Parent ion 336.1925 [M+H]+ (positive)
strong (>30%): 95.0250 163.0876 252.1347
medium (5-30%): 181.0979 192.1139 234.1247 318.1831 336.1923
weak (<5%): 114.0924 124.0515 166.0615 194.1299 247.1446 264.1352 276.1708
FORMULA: C17H25N3O4
FRAGMENTS: 318.1831 C17H24N3O3+, 264.1352 C13H18N3O3+, 252.1347 C12H18N3O3+, 234.1247 C12H16N3O2+, 192.1139 C10H14N3O+, 163.0876 C9H11N2O+, 95.0250 C4H3N2O+
NEUTRAL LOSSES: H2O (water) to 318.1831
SMILES: O=C(O)CCN(C(=O)c1ccn(C2CCCC2)n1)C1CCOCC1
NAME: 3-[1-(1-cyclopentyl-1H-pyrazol-3-yl)-N-(oxan-4-yl)formamido]propanoic acid
INSTRUMENT: Bruker timsTOF Pro 2
COLLISION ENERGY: stepped 20/40/60 eV
CCS: 180.3
